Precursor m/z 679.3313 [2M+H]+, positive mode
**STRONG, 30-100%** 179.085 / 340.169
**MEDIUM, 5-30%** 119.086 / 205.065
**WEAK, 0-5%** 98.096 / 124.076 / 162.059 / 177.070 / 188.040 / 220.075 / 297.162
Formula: C16H25N3O3S
Precursor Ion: C32H51N6O6S2+
Fragments: 119.086 C9H11+
Smiles: CCc1ccccc1CNC(=O)N1CCC(CS(N)(=O)=O)CC1
Instrument: Bruker timsTOF Pro 2
Collision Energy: 20/40/60 eV combined
Ccs: 249.2
